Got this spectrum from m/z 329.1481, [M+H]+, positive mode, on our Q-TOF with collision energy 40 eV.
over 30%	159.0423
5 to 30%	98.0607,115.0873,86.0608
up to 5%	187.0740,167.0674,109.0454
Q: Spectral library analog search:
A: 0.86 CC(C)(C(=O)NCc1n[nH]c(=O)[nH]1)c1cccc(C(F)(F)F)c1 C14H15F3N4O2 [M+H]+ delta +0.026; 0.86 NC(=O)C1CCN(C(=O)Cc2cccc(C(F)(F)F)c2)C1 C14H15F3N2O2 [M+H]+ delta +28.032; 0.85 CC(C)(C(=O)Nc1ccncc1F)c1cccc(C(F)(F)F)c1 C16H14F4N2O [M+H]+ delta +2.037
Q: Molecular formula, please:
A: C16H19F3N2O2
Q: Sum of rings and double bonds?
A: 7
Q: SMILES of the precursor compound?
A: CC(Cc1ccc(C(F)(F)F)cc1)C(=O)N1CCC(C(N)=O)C1
Q: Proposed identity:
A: 1-{2-methyl-3-[4-(trifluoromethyl)phenyl]propanoyl}pyrrolidine-3-carboxamide
